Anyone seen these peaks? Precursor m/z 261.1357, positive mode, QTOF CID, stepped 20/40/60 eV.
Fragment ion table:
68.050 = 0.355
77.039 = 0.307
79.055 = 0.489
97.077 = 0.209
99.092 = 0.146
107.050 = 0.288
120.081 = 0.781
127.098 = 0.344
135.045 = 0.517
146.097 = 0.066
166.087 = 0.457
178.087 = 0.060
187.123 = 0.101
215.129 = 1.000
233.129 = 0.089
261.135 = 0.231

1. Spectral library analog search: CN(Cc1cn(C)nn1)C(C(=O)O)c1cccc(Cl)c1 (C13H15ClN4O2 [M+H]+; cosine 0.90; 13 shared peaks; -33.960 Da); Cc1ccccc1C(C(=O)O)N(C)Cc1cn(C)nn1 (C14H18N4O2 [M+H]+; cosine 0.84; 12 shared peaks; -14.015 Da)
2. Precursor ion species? [M+H]+
3. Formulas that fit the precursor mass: C11H21N2O3P (-2.1 ppm), C13H16N4O2 (+4.2 ppm), C13H24OS2 (+6.0 ppm), C8H17ClN8 (+7.5 ppm), C8H14F2N8 (-9.7 ppm); 13 CHNOPSFCl formulas within 10 ppm
4. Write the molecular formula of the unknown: C13H16N4O2
5. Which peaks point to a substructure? 77.039 = phenyl
6. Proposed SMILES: CN(Cc1cn(C)nn1)C(C(=O)O)c1ccccc1
